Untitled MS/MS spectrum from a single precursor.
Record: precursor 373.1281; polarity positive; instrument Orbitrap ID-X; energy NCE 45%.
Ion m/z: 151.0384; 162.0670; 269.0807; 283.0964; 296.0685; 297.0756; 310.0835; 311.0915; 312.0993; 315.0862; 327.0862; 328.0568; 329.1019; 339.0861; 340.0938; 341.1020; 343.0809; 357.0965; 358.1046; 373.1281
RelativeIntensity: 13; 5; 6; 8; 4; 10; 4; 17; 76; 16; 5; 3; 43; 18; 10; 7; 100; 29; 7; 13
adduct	[M+H]+
neutral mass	372.1209
precursor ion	C20H21O7+
fragments	357.0965 C19H17O7+, 343.0809 C18H15O7+, 339.0861 C19H15O6+, 329.1019 C18H17O6+, 312.0993 C18H16O5+
formula	C20H20O7
rdbe	11
class	O-methylated flavonoids
np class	Shikimates and Phenylpropanoids > Flavonoids
groups	methoxy; benzene ring
smiles	O(C)c1cc(-c2cc(=O)c3c(OC)c(OC)c(OC)cc3o2)ccc1OC
name	Sinensetin
